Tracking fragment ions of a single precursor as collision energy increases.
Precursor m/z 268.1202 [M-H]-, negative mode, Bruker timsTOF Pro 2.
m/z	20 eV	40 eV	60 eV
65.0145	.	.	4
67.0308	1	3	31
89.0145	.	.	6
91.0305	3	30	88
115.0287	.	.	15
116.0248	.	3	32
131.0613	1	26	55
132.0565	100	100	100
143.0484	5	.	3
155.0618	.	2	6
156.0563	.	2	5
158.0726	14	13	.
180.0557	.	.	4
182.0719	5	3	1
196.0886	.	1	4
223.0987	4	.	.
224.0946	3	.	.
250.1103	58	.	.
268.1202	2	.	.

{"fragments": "250.1103 C14H12N5-; 158.0726 C9H8N3-; 132.0565 C7H6N3-; 131.0613 C8H7N2-; 116.0248 C6H2N3-; 115.0287 C7H3N2-; 91.0305 C5H3N2-; 67.0308 C3H3N2-", "formula": "C14H15N5O", "smiles": "Cc1nc(NC2CC(O)C2n2cccn2)ccc1C#N"}
